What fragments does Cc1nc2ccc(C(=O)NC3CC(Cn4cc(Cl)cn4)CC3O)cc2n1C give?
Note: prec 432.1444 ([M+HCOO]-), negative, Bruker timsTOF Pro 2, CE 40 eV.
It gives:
* (100.992;100) = C3H2ClN2-
* (188.081;9) = C10H10N3O-
* (386.140;16) = C19H21ClN5O2-
Ion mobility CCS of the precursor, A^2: 206.7
